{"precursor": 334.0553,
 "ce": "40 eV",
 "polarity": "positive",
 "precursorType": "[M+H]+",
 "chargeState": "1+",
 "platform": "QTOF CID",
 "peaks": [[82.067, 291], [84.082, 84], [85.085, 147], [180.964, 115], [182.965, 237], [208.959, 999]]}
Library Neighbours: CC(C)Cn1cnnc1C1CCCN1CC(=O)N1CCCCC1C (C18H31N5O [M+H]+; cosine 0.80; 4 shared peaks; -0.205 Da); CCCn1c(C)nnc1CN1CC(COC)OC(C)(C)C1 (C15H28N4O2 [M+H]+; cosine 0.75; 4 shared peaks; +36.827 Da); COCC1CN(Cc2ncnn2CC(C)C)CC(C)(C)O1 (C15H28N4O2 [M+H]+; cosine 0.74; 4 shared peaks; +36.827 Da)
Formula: C15H16BrN3O
Fragments: 180.964 C8H6Br+, 84.082 C5H10N+, 82.067 C5H8N+
Smiles: C1(N)(c2noc(C=Cc3cccc(Br)c3)n2)CCCC1
